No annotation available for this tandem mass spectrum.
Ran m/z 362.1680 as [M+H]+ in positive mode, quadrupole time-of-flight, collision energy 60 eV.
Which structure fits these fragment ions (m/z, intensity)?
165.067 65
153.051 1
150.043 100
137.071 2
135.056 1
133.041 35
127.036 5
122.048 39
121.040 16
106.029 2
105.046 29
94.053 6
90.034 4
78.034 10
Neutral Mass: 361.1602
Precursor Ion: C19H22F2N3O2+
Formula: C19H21F2N3O2
Smiles: COc1ccc(NC(=O)N2CCCC(c3cc(F)ccc3F)C2)c(C)n1
Name: 3-(2,5-difluorophenyl)-N-(6-methoxy-2-methylpyridin-3-yl)piperidine-1-carboxamide
